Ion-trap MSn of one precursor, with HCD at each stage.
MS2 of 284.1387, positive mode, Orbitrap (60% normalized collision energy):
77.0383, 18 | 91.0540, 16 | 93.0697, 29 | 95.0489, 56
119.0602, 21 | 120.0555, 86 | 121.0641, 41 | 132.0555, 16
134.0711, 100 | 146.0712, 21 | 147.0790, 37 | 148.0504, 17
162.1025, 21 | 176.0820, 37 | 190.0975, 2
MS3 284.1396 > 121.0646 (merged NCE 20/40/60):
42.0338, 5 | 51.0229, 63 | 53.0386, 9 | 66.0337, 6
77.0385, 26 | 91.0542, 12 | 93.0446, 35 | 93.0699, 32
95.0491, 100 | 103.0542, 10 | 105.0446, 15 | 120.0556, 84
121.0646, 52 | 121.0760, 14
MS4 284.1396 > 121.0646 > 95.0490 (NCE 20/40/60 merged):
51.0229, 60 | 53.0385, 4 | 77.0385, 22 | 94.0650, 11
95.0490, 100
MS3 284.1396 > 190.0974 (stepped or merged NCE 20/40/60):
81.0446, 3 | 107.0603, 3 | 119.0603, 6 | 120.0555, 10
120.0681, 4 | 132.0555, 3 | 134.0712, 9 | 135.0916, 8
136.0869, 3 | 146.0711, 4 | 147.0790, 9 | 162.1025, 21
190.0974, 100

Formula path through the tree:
C16H18N3O2+ -(C8H9N3O)-> C8H9O+ -(C2H2)-> C6H7O+
C16H18N3O2+ -(C6H6O)-> C10H12N3O+
What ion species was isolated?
[M+H]+
Which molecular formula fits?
C16H17N3O2
Resolved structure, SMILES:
n1ccnc(C2CC2)c1NC(=O)C(C)Oc1ccccc1
